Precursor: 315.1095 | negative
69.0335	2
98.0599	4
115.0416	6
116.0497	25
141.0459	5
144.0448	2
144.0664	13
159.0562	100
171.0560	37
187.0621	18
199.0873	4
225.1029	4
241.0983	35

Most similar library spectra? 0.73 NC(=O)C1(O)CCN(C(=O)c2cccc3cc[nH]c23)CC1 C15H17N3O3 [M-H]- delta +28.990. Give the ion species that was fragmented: [M-H]-. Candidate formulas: C15H16N4O4 (-1.2 ppm), C11H20F3N2O3P (+1.3 ppm), C10H19F3N4O2S (-4.1 ppm), C9H22Cl2N6O2 (-4.3 ppm); 49 CHNOPSFCl formulas within 10 ppm. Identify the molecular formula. C15H16N4O4. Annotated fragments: 187.0621 C9H7N4O-, 144.0664 C6H10NO3-, 116.0497 C8H6N-, 115.0416 C5H7O3-, 98.0599 C5H8NO-. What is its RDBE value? 10. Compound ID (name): 4-hydroxy-1-[4-(1H-1,2,3-triazol-1-yl)benzoyl]piperidine-4-carboxylic acid. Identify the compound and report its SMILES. O=C(c1ccc(-n2ccnn2)cc1)N1CCC(O)(C(=O)O)CC1. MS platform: Bruker timsTOF Pro 2. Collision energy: 40 eV. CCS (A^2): 182.1.
